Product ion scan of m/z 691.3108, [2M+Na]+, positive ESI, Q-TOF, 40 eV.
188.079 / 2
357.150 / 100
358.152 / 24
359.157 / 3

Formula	C17H20F2N4O
Precursor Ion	C34H40F4N8NaO2+
Smiles	Cc1cnn(CCCNC(=O)N2CCc3c(F)cc(F)cc3C2)c1
